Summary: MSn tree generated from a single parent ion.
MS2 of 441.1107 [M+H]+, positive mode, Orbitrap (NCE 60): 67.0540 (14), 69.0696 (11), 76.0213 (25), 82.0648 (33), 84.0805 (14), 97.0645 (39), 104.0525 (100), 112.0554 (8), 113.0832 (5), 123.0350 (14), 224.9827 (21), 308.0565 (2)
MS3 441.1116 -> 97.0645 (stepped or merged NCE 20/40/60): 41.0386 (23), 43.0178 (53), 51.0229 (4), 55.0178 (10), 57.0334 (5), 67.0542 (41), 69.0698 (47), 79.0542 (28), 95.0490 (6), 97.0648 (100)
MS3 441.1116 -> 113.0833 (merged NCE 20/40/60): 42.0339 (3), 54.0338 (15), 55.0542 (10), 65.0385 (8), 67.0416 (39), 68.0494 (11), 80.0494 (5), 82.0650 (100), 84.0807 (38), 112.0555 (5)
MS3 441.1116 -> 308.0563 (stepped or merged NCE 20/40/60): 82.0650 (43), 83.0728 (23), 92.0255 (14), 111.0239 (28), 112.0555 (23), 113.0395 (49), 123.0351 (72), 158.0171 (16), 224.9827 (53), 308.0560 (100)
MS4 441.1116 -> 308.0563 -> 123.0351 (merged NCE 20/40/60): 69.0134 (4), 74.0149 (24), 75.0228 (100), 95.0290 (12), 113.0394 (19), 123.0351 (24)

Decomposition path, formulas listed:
C17H24F3N2O4S2+ -(C11H15F3N2O3S2)-> C6H9O+
C17H24F3N2O4S2+ -(C11H13F3NO3S2)-> C6H11NO+
C17H24F3N2O4S2+ -(C5H11NOS)-> C12H13F3NO3S+
- Assigned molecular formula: C17H23F3N2O4S2
- Which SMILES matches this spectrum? FC(F)(F)Oc1ccccc1S(=O)(=O)NCC1(N2CCSCC2)CCOCC1
